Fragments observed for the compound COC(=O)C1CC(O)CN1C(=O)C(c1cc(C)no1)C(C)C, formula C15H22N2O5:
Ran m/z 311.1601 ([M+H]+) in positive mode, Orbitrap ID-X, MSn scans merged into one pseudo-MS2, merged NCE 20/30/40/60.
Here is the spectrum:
+++ [over 30%]:
68.049 [C4H6N+]	82.028 [C4H4NO+]	86.060 [C4H8NO+]	138.091 [C8H12NO+]	146.081 [C6H12NO3+]	251.139 [C13H19N2O3+]
++ [5 to 30%]:
58.065 [C3H8N+]	128.070 [C6H10NO2+]	279.134 [C14H19N2O4+]	311.160 [C15H23N2O5+]
+ [up to 5%]:
41.039 [C3H5+]	54.034 [C3H4N+]	55.018 [C3H3O+]	55.054 [C4H7+]	69.070 [C5H9+]	96.044 [C5H6NO+]	100.075 [C5H10NO+]	110.096 [C7H12N+]	166.086 [C9H12NO2+]
